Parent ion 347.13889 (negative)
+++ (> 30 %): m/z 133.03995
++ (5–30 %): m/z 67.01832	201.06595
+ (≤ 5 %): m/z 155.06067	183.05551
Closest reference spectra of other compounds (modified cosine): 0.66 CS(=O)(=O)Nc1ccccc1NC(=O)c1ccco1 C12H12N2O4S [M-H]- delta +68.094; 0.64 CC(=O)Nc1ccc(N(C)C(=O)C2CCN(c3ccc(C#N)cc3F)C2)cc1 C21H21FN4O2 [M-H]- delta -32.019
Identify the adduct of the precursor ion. [M-H]-
Formulas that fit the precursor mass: C21H20N2O3 (-3.5 ppm), C13H22ClFN6O2 (-4.3 ppm), C18H30Cl2S (+4.7 ppm); 34 CHNOPSFCl formulas within 5 ppm
From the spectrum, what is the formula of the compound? C21H20N2O3
Compound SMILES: CCC(C(=O)Nc1ccccc1NC(=O)c1ccco1)c1ccccc1
Instrument: Orbitrap ID-X
CE: NCE 60
